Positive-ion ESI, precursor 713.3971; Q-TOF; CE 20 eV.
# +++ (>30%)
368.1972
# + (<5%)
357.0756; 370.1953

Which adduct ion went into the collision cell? [2M+Na]+
Formula: C19H27N3O3
